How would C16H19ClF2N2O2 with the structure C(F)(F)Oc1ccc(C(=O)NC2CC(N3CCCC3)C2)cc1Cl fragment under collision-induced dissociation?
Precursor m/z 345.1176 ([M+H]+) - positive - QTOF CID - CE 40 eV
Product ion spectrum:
                    m/z  relative abundance (%)              Annotation
-----------------------------------------------------------------------
                124.113                      62                 C8H14N+
                154.990                      28               C7H4ClO2+
                204.987                     100             C8H4ClF2O2+
                345.118                       7         C16H20ClF2N2O2+
